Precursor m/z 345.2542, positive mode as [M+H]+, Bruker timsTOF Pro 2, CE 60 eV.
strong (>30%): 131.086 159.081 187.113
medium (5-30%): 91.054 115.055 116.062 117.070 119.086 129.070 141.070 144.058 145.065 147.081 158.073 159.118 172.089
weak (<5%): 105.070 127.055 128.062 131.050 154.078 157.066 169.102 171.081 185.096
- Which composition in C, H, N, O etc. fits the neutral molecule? C21H32N2O2
- Substructures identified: secondary amine, tertiary amine, benzene ring
- Putative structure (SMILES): CN(C)C1(CNC2CCCOc3cc4c(cc32)CCC4)CCOCC1
- Give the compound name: 4-[({2H,3H,4H,5H,7H,8H,9H-indeno[5,6-b]oxepin-5-yl}amino)methyl]-N,N-dimethyloxan-4-amine
